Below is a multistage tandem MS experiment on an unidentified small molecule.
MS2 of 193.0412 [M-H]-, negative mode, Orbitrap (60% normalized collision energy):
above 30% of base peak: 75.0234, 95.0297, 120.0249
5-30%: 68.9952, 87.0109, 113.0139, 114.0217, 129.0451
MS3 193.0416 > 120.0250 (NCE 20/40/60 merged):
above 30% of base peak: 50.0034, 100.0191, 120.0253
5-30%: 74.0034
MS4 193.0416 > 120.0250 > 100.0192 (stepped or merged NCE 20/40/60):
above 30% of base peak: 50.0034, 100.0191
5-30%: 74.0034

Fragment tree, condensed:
C9H6FN2O2- -(C2H3NO2)-> C7H3FN- -(FH)-> C7H2N-
What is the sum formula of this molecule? C9H7FN2O2
Give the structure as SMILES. Cn1ncc2ccc(F)c(C(=O)O)c21
